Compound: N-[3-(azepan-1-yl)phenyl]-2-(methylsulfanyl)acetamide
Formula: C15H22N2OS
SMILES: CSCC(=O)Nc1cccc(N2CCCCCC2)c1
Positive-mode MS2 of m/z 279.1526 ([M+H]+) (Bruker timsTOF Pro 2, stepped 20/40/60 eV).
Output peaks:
strong (>30%): 279.1535 [C15H23N2OS+]
medium (5-30%): 191.1549 [C12H19N2+] 161.0716 [C9H9N2O+] 133.0766 [C8H9N2+] 121.0766 [C7H9N2+] 109.0764 93.0574 [C6H7N+]
weak (<5%): 209.0749 [C10H13N2OS+] 190.1468 [C12H18N2+] 175.0872 [C10H11N2O+] 147.0925 [C9H11N2+] 135.0914 [C8H11N2+] 108.0689 [C6H8N2+] 106.0655 [C7H8N+] 92.0497 [C6H6N+]
Collision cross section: 171.6
